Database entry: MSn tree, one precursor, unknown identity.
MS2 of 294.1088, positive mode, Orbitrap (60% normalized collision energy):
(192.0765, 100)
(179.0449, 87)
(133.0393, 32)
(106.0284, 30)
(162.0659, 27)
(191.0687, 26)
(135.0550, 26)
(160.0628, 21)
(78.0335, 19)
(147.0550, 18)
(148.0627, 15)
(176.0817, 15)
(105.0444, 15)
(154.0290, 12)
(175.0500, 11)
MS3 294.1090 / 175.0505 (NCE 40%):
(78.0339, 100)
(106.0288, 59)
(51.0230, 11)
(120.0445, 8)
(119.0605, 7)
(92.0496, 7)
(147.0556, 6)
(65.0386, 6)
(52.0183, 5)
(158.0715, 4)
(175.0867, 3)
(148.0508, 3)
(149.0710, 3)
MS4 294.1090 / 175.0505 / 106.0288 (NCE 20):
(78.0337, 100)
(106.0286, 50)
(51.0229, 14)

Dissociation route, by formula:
C13H16N3O5+, minus C4H9NO3 gives C9H7N2O2+
State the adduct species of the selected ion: [M+H]+. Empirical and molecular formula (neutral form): C13H15N3O5. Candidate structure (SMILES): Cc1cc(C(=O)NCC(C)(O)C(=O)O)c2c(C)noc2n1.
